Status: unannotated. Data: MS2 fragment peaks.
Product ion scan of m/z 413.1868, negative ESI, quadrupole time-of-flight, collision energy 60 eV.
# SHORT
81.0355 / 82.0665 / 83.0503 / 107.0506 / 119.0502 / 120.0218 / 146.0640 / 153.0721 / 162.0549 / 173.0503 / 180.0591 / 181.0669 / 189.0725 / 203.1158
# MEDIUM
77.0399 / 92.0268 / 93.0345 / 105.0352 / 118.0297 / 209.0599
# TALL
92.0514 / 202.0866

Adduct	[M-H]-
Formula	C26H26N2O3
Smiles	O=C(Nc1ccccc1)C1CCN(C(=O)c2ccccc2OCc2ccccc2)CC1
